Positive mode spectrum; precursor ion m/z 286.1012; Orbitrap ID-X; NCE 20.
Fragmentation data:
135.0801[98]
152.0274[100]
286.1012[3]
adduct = [M+H]+
formula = C15H15N3OS
precursor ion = C15H16N3OS+
fragments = 152.0274 C6H6N3S+, 135.0801 C9H11O+
smiles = c1cc(C(C)Nc2ncnc3sccc23)ccc1OC
